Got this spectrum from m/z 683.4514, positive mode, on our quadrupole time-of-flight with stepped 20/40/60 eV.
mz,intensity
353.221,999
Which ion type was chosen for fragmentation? [2M+Na]+
What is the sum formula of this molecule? C20H30N2O2
Q: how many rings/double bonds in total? 7
